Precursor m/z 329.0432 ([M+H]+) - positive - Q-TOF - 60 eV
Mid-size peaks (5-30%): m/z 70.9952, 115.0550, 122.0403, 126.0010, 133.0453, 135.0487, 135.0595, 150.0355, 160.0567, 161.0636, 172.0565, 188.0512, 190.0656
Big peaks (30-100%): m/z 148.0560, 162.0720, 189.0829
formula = C13H13FN2O3S2
fragments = 150.0355 C8H5FNO+; 126.0010 C5H4NOS+; 122.0403 C7H5FN+
groups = amide, sulfone, benzene ring, thiazole, aryl fluoride
smiles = Cc1ncsc1C(=O)Nc1ccc(F)cc1CS(C)(=O)=O
name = N-[4-fluoro-2-(methanesulfonylmethyl)phenyl]-4-methyl-1,3-thiazole-5-carboxamide
